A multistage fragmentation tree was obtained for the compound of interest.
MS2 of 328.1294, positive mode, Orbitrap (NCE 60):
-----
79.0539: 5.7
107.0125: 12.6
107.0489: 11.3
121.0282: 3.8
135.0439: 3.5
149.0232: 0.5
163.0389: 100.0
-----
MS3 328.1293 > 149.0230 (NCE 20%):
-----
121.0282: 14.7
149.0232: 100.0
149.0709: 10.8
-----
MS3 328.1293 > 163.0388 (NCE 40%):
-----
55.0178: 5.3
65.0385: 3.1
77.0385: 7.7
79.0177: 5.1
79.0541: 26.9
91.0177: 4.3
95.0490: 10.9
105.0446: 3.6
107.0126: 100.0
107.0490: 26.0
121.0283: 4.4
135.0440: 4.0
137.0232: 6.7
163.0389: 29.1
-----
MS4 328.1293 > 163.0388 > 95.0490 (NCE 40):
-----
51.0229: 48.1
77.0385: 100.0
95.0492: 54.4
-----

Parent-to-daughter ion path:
C17H18N3O4+ -(C9H13N3O)-> C8H5O3+
C17H18N3O4+ -(C8H11N3O)-> C9H7O3+ -(C3O2)-> C6H7O+
{"adduct": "[M+H]+", "formula": "C17H17N3O4", "smiles": "O=C(c1cccc2c1OCCO2)N1CCC(Oc2cnccn2)C1"}
